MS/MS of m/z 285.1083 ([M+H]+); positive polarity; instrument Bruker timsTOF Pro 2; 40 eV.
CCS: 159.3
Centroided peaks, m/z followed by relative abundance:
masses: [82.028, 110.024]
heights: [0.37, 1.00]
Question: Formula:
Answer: C12H16N2O6
Question: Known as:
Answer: 1,3-diethyl 2-[(3-methyl-1,2-oxazol-5-yl)formamido]propanedioate
Question: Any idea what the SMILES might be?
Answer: N(C(=O)c1cc(C)no1)C(C(=O)OCC)C(=O)OCC
